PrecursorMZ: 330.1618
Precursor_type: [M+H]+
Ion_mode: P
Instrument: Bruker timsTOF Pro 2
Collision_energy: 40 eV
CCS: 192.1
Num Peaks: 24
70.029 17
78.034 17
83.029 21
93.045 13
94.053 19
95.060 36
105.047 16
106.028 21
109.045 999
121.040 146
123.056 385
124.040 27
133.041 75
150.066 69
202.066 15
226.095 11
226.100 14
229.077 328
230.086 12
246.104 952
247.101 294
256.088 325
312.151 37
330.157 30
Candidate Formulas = C10H22ClF2N7O (+0.9 ppm), C18H20FN3O2 (+1.7 ppm), C14H29Cl2NO3 (+6.3 ppm), C13H18F3N7 (-9.3 ppm); 39 CHNOPSFCl formulas within 10 ppm
Formula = C18H20FN3O2
Neutral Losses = H2O (water) to 312.151
Diagnostic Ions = 109.045 = fluorobenzyl
Smiles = CC(C)(C)C(=O)Nc1ccc(C(=O)NCc2ccc(F)cc2)cn1
